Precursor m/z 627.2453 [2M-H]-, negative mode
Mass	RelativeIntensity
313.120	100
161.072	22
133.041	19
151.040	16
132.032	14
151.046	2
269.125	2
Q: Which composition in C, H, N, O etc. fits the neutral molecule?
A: C17H18N2O4
Q: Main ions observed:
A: 313.120 C17H17N2O4-, 161.072 C9H9N2O-, 133.041 C7H5N2O-
Q: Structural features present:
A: carboxylic acid; amide; nitrile; benzene ring
Q: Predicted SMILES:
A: CCOc1ccc(C#N)cc1NC(=O)C1CC=CCC1C(=O)O
Q: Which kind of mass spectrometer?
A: Bruker timsTOF Pro 2
Q: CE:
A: stepped 20/40/60 eV
Q: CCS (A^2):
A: 243.9
